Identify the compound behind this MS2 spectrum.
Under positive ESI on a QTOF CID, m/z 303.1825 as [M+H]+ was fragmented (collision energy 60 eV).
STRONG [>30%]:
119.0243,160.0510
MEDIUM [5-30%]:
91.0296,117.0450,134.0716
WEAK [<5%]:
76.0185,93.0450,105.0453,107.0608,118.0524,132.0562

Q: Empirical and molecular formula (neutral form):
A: C16H22N4O2
Q: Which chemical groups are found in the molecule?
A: alcohol; urea; pyridine; imidazole
Q: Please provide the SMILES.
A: O=C(NCCC1CCCCC1O)Nc1ccc2nccn2c1
Q: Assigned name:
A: rac-1-{2-[(1R,2R)-2-hydroxycyclohexyl]ethyl}-3-{imidazo[1,2-a]pyridin-6-yl}urea
